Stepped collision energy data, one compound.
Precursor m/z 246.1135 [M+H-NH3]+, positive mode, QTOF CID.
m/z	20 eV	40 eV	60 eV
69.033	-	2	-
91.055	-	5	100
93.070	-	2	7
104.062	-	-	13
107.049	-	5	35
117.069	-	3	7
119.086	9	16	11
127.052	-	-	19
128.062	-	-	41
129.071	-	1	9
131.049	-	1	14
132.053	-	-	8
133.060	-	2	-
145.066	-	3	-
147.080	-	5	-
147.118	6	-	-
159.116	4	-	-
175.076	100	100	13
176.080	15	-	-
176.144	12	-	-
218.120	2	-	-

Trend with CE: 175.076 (C11H11O2+) dominant early, 91.055 (C7H7+) dominant late.
FRAGMENTS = 175.076 C11H11O2+, 131.049 C9H7O+, 128.062 C10H8+, 127.052 C10H7+, 119.086 C9H11+, 107.049 C7H7O+, 104.062 C8H8+, 91.055 C7H7+
FORMULA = C14H18N2O3
SMILES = CC(NC(=O)c1cc2c(cc1O)CCCC2)C(N)=O
